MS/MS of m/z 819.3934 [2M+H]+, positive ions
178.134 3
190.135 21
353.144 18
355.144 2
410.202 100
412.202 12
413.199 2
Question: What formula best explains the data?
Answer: C22H27N5OS
Question: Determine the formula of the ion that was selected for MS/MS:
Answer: C44H55N10O2S2+
Question: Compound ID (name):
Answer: 3,4,6-trimethyl-N-{[6-(4-methylpiperazin-1-yl)pyridin-3-yl]methyl}thieno[2,3-b]pyridine-2-carboxamide
Question: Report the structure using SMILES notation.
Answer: Cc1cc(C)c2c(C)c(C(=O)NCc3ccc(N4CCN(C)CC4)nc3)sc2n1
Question: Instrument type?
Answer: Bruker timsTOF Pro 2
Question: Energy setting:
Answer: stepped 20/40/60 eV
Question: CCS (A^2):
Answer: 276.9
